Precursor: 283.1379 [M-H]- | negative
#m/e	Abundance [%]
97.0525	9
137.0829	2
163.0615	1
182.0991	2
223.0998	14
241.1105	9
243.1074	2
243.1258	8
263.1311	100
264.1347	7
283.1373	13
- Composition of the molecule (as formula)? C13H18F2N4O
- Write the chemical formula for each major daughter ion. 263.1311 C13H16FN4O-, 223.0998 C10H12FN4O-, 97.0525 C3H5N4-
- Best-matching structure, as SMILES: FC1(F)CCCC(C(=O)NCc2nncn2C2CC2)C1
- Instrument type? Bruker timsTOF Pro 2
- CE: 20 eV
- CCS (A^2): 166.4
